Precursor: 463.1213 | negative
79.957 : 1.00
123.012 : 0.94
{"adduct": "[M+Cl]-", "formula": "C21H24N4O4S", "name": "1-(4-METHYLBENZENESULFONYL)-5-[4-(PYRIDIN-2-YL)PIPERAZINE-1-CARBONYL]PYRROLIDIN-2-ONE", "smiles": "c1(N2CCN(C(=O)C3CCC(=O)N3S(=O)(=O)c3ccc(C)cc3)CC2)ccccn1", "instrument": "Orbitrap ID-X, MSn scans merged into one pseudo-MS2", "collision_energy": "NCE 15/20/40/60 merged"}
